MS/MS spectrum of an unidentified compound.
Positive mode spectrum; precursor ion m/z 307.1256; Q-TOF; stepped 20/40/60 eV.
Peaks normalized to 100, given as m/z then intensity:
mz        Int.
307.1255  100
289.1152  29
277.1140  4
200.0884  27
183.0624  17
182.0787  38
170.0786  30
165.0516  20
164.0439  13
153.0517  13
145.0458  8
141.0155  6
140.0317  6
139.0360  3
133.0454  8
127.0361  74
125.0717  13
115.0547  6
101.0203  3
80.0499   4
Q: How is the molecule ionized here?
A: [M+H]+
Q: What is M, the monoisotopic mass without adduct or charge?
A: 306.1180
Q: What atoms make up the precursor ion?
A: C16H17F2N2O2+
Q: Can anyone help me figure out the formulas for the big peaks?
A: 289.1152 C16H15F2N2O+; 200.0884 C10H12F2NO+; 182.0787 C10H10F2N+; 170.0786 C9H10F2N+; 127.0361 C7H5F2+
Q: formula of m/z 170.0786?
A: C9H10F2N+
Q: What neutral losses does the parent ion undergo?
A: H2O (water) to 289.1152
Q: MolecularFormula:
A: C16H16F2N2O2
Q: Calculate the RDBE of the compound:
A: 9
Q: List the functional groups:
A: amide; nitrile; benzene ring; aryl fluoride
Q: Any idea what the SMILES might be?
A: N#CC1(CC(=O)NC2CCOC2c2ccc(F)c(F)c2)CC1
